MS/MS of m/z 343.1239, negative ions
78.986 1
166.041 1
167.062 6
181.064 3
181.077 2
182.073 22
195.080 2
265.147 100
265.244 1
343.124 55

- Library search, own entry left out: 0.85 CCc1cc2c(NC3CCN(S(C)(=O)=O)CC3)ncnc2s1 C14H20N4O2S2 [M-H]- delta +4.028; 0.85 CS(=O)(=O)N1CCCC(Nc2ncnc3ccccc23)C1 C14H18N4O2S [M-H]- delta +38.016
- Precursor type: [M-H]-
- Possible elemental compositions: C12H23F2N2O5P (-0.3 ppm), C18H26Cl2O2 (+0.6 ppm), C17H20N4O2S (+1.4 ppm), C15H25N2O3PS (-3.4 ppm), C20H22FO2P (-8.6 ppm); 73 CHNOPSFCl formulas within 10 ppm
- From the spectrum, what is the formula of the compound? C17H20N4O2S
- Report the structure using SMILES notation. Cc1cccc2c(NC3CCCN(S(C)(=O)=O)C3)c(C#N)cnc12
- MS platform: Bruker timsTOF Pro 2
- Energy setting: 20/40/60 eV combined
- Collision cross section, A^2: 180.2
